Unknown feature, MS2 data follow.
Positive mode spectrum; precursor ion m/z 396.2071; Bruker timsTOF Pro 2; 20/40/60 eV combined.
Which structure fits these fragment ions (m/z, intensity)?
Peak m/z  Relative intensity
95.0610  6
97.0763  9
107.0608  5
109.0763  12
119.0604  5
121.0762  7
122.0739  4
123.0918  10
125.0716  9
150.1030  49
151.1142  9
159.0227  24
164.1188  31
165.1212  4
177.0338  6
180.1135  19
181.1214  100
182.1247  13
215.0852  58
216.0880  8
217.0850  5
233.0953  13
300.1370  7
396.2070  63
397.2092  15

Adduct [M+H]+ -> M = 396.2071 - 1.0073 = 395.1998 Da
10 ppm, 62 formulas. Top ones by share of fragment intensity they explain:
C18H26F5N3O +0.6 ppm, 91%
C16H23F2N9O +1.2 ppm, 91%
C18H29N5O3S +1.8 ppm, 95%
Preferred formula C18H29N5O3S -- +1.8 ppm, RDBE 7, strongest fragment support.
Interpreting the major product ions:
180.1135 C9H14N3O+, loss of C9H16N2O2S
164.1188 C9H14N3+, loss of C9H16N2O3S
150.1030 C8H12N3+, loss of C10H18N2O3S
123.0918 C7H11N2+, loss of C11H19N3O3S
109.0763 C6H9N2+, loss of C12H21N3O3S
Cleaved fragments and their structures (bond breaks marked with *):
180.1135 *N1CCOC(c2cnn(CC)c2)C1
123.0918 *CC(*)c1cnn(CC)c1
Identity: 4-{[3,5-dimethyl-1-(2-methylpropyl)-1H-pyrazol-4-yl]sulfonyl}-2-(1-ethyl-1H-pyrazol-4-yl)morpholine, C18H29N5O3S, structure CCn1cc(C2CN(S(=O)(=O)c3c(C)nn(CC(C)C)c3C)CCO2)cn1.
